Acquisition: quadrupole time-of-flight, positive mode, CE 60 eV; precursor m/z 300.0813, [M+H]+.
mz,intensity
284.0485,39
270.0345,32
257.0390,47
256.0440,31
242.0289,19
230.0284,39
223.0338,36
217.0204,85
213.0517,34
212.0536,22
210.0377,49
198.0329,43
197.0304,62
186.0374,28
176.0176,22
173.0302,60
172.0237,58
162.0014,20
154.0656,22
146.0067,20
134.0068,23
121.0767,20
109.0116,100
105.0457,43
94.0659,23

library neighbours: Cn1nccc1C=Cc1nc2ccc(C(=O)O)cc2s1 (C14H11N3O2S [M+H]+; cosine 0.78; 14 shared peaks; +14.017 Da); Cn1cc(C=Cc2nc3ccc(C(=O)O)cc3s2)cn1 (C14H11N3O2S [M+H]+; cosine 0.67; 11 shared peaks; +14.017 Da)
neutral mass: 299.0728
candidate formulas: C15H13N3O2S (+3.9 ppm), C7H9F4N7O2 (-4.6 ppm), C12H14F5NS (-9.0 ppm), C9H18NO8P (-10.0 ppm); 50 CHNOPSFCl formulas within 10 ppm
formula: C15H13N3O2S
fragments: 284.0485 C14H10N3O2S+, 270.0345 C13H8N3O2S+, 223.0338 C13H7N2S+, 176.0176 C9H6NOS+, 172.0237 C10H6NS+, 134.0068 C7H4NS+, 121.0767 C7H9N2+, 105.0457 C6H5N2+
smiles: Cc1c(C=Cc2nc3ccc(C(=O)O)cc3s2)cnn1C
